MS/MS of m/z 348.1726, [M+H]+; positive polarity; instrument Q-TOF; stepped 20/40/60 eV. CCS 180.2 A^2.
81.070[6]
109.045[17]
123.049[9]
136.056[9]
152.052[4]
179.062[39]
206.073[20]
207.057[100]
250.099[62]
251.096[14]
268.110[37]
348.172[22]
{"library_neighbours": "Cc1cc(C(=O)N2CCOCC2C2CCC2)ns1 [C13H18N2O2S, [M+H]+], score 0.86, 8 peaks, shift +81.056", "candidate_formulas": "C11H22FN9OS (+0.3 ppm), C18H22FN3O3 (+2.3 ppm), C12H23FN7O2P (+5.3 ppm), C26H21N (-6.0 ppm), C13H20F3N7O (-8.1 ppm); 51 CHNOPSFCl formulas within 10 ppm", "formula": "C18H22FN3O3", "fragments": "268.110 C12H15FN3O3+, 250.099 C12H13FN3O2+, 207.057 C10H8FN2O2+, 206.073 C10H9FN3O+, 179.062 C9H8FN2O+", "diagnostic_ions": "109.045 = fluorobenzyl", "rdbe": "9", "smiles": "O=C1NCCN1c1ccc(F)c(C(=O)N2CCOCC23CCCC3)c1"}
